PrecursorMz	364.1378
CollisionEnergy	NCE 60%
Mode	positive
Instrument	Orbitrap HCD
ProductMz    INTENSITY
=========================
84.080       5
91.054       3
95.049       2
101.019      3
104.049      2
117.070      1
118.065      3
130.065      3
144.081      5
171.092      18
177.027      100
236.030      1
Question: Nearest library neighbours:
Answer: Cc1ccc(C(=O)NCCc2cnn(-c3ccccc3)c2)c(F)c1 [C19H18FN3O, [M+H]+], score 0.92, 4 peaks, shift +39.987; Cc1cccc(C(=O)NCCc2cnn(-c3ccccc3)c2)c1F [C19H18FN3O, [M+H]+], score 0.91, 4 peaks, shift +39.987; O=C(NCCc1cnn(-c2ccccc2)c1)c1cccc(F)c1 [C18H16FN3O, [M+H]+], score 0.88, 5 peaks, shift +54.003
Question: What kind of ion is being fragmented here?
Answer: [M+H]+
Question: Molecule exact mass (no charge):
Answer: 363.1307
Question: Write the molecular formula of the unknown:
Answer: C17H16F3N5O
Question: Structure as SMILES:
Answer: Cn1cc(C(=O)NCCc2ccn(-c3ccccc3)n2)c(C(F)(F)F)n1
